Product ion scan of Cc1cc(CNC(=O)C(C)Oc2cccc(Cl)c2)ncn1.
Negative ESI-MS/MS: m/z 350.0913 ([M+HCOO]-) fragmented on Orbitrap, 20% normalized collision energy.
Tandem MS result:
44.9976 100
126.9949 61
176.0819 3
232.0636 42 C12H11ClN3-
304.0847 87 C15H15ClN3O2-
